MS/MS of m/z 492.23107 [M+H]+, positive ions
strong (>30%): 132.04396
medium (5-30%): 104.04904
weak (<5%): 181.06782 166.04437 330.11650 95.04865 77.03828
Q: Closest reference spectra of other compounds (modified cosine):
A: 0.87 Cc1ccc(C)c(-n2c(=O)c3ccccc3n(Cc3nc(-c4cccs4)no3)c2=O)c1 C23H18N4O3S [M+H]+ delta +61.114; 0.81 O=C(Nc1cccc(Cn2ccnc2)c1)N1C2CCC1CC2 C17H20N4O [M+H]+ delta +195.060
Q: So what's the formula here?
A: C28H33N3O3S
Q: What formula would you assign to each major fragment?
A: 181.06782 C10H13OS+; 132.04396 C8H6NO+; 104.04904 C7H6N+
Q: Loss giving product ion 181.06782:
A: C18H21N3O2
Q: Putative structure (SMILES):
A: CC(C)(C)c1ccc(S(=O)(=O)NCc2ccc(C(=O)N3CCN(c4ccccc4)CC3)cc2)cc1
Q: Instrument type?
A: Orbitrap ID-X
Q: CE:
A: 60% (normalized)
